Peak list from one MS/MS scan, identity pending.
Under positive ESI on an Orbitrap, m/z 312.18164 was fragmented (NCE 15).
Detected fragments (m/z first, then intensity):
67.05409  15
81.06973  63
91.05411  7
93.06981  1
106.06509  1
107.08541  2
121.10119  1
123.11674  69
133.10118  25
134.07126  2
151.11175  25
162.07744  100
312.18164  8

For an [M+H]+ ion, the uncharged species has mass 312.18164 - 1.0073 = 311.1744 Da.
10 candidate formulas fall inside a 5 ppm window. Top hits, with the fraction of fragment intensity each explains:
C17H29NS2 +0.7 ppm, 59%
C17H21N5O -0.8 ppm, 100%
C16H25NO5 +3.5 ppm, 67%
C14H22FN5O2 -4.5 ppm, 100%
Tie-break: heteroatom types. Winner C17H21N5O (-0.8 ppm, RDBE 10); runner-up C14H22FN5O2 needs more element kinds.
Interpreting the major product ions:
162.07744 C7H8N5+, loss of C10H14O
151.11175 C10H15O+, loss of C7H7N5
133.10118 C10H13+, loss of C7H9N5O
123.11674 C9H15+, loss of C8H7N5O
91.05411 C7H7+, loss of C10H15N5O
81.06973 C6H9+, loss of C11H13N5O
67.05409 C5H7+, loss of C12H15N5O
Candidate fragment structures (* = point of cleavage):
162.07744 *Nc1ccccc1-c1nn[nH]n1
151.11175 *C(=O)C1CCC(C2CC2)CC1
123.11674 *C1CCC(C2CC2)CC1
Identified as O=C(Nc1ccccc1-c1nn[nH]n1)C1CCC(C2CC2)CC1 (molecular formula C17H21N5O).
